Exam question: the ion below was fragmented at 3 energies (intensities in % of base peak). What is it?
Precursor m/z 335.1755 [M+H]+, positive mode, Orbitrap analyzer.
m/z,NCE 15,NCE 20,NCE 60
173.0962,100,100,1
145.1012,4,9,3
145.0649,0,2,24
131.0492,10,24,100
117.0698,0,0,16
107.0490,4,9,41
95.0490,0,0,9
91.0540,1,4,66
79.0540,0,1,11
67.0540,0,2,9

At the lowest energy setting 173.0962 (C12H13O+) is the base peak; at the highest, 131.0492 (C9H7O+) is.
Question: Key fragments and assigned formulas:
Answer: 173.0962 C12H13O+, 145.0649 C10H9O+, 131.0492 C9H7O+, 117.0698 C9H9+, 107.0490 C7H7O+, 91.0540 C7H7+, 79.0540 C6H7+
Question: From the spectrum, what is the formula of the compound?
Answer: C21H22N2O2
Question: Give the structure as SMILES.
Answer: N#Cc1ccc(OCCNC2CC3(CCC3)Oc3ccccc32)cc1
